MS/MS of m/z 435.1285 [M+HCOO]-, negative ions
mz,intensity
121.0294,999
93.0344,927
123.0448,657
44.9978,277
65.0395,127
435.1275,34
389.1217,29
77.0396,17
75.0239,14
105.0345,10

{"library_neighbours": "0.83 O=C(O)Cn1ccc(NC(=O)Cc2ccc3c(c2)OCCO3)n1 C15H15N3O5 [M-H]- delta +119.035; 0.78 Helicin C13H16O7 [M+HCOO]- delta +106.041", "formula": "C20H22O8", "fragments": "123.0448 C7H7O2-, 121.0294 C7H5O2-, 93.0344 C6H5O-", "class": "Carbohydrates and carbohydrate conjugates", "np_class": "Shikimates and Phenylpropanoids > Phenolic acids (C6-C1) > Simple phenolic acids", "smiles": "C(OC(=O)c1ccccc1)C1OC(Oc2ccccc2CO)C(O)C(O)C1O", "name": "Populin", "reported_from": "Populus tremuloides, Populus tremula, among others", "instrument": "Orbitrap ID-X, MSn scans merged into one pseudo-MS2", "collision_energy": "stepped or merged NCE 15/20/40/60"}
